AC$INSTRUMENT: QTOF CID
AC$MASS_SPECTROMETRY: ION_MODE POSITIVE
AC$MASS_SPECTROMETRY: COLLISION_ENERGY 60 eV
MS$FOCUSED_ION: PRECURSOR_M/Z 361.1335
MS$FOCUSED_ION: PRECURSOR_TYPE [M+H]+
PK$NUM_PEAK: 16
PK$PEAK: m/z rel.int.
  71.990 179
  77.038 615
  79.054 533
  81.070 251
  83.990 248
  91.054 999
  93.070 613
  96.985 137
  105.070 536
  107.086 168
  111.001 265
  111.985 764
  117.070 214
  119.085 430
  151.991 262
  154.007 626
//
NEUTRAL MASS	360.1256
PRECURSOR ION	C17H21N4O3S+
FORMULA	C17H20N4O3S
RDBE	10
GROUPS	amide; thiazole
SMILES	O=C(c1nnc(-c2cscn2)o1)N1CC2(CCC2)C1C1CCOCC1
NAME	1-(oxan-4-yl)-2-[5-(1,3-thiazol-4-yl)-1,3,4-oxadiazole-2-carbonyl]-2-azaspiro[3.3]heptane
